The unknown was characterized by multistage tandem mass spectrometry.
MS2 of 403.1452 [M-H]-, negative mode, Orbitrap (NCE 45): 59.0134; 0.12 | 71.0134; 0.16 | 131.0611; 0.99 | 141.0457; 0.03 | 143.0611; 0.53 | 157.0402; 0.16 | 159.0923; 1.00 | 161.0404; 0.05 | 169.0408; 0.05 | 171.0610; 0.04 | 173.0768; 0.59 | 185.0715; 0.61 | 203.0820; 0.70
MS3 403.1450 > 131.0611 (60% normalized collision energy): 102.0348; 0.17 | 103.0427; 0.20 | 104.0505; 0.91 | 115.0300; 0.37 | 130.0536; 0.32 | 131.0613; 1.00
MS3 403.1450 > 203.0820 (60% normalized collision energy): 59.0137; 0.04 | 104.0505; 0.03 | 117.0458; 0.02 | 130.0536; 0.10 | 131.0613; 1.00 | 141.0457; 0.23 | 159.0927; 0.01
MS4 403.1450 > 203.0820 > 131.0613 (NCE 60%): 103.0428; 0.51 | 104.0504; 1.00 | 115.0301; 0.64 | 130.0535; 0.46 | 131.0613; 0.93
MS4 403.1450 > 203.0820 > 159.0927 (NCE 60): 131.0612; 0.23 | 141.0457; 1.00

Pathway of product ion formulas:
C24H20FN2O3- -(C16H13FO3)-> C8H7N2-
C24H20FN2O3- -(C13H9FO)-> C11H11N2O2- -(C3H4O2)-> C8H7N2-
C24H20FN2O3- -(C13H9FO)-> C11H11N2O2- -(CO2)-> C10H11N2-
formula	C24H21FN2O3
class	Naphthalenes
name	ONO-AE3-208
smiles	c1cc(CCCC(=O)O)c(NC(=O)C(C)c2ccc(F)c3ccccc23)cc1C#N
